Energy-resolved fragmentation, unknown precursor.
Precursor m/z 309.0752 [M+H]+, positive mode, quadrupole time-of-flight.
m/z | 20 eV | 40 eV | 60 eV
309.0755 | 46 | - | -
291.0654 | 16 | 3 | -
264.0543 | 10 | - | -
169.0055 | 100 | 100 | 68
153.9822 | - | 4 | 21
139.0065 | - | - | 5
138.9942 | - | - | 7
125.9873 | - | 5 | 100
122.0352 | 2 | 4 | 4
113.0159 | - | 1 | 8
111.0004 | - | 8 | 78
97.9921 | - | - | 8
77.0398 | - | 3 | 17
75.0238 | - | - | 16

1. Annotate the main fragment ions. 291.0654 C13H12ClN4O2+; 264.0543 C12H11ClN3O2+; 169.0055 C8H6ClO2+; 111.0004 C6H4Cl+; 77.0398 C6H5+; 75.0238 C6H3+
2. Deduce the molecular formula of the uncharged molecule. C13H13ClN4O3
3. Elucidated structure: COc1cc(Cl)ccc1C(=O)Nc1ccn(CC(N)=O)n1
